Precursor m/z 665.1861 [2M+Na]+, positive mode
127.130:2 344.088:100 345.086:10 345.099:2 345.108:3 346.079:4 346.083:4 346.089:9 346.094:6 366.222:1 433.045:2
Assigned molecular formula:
C14H16ClN5O2
Which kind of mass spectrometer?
Bruker timsTOF Pro 2
CE:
20/40/60 eV combined
